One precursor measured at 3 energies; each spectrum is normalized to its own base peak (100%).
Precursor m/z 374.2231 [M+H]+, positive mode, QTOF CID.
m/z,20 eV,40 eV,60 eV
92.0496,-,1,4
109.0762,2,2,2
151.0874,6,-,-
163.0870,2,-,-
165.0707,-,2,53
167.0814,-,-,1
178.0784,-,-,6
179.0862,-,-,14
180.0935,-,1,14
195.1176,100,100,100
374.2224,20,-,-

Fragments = 195.1176 C15H15+; 180.0935 C14H12+; 179.0862 C14H11+; 165.0707 C13H9+
Formula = C24H27N3O
Name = 3-[({3',5'-dimethyl-[1,1'-biphenyl]-4-yl}methyl)amino]-N-[(pyridin-2-yl)methyl]propanamide
Smiles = Cc1cc(C)cc(-c2ccc(CNCCC(=O)NCc3ccccn3)cc2)c1
